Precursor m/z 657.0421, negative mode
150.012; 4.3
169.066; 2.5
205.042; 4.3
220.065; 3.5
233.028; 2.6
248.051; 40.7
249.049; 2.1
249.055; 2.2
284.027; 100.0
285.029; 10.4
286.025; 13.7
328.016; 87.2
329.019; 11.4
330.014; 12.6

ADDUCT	[2M-H]-
FORMULA	C12H12ClN3O4S
FRAGMENTS	328.016 C12H11ClN3O4S-
SMILES	Cc1nc(S(=O)(=O)Nc2ccc(C(=O)O)c(Cl)c2)cn1C
NAME	2-chloro-4-(1,2-dimethyl-1H-imidazole-4-sulfonamido)benzoic acid
INSTRUMENT	Bruker timsTOF Pro 2
COLLISION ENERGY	60 eV
CCS	229.1
